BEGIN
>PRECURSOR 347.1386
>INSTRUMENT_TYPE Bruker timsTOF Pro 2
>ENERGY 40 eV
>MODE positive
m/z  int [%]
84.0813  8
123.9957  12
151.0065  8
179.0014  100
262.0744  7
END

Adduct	[M+H]+
Formula	C16H19ClN6O
Smiles	O=C(c1ccc(-n2cnnn2)cc1Cl)N(CC1CCCN1)C1CC1
